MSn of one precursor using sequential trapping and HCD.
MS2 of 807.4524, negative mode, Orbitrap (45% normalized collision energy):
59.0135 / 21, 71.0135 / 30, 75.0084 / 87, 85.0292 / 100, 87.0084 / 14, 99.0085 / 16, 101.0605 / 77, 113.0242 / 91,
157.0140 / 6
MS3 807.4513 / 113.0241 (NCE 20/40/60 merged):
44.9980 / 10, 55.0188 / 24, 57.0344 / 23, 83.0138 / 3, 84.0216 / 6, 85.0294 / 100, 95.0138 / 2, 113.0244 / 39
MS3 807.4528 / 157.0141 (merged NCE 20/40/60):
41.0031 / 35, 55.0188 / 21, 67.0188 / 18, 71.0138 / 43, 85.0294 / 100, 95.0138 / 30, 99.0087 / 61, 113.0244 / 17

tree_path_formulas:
C43H67O14-, minus C38H62O11 gives C5H5O3-
C43H67O14-, minus C37H62O9 gives C6H5O5-
What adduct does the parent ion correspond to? [M-H]-
Best-fit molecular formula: C43H68O14
Canonical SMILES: CC(=O)OCC12C(O)CC3(C)C(=CCC4C5(C)CCC(OC6OC(C(=O)O)C(O)C(O)C6O)C(C)(CO)C5CCC43C)C1CC(C)(C)C(OC(=O)C(C)CC)C2O
So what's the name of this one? Gymnemic acid II
